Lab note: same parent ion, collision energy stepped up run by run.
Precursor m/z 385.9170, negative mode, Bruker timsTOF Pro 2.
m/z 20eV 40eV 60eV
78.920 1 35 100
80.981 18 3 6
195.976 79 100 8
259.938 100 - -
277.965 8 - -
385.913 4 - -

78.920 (Br-) becomes the base peak at high energy, while 259.938 (C8H7BrNO2S-) holds that role at low energy.
- What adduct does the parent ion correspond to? [M-H]-
- Annotate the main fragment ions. 259.938 C8H7BrNO2S-; 195.976 C8H7BrN-; 80.981 C4HS-; 78.920 Br-
- Molecular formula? C13H10BrNO4S2
- Canonical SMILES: O=C(O)c1csc(S(=O)(=O)N2CCc3cc(Br)ccc32)c1
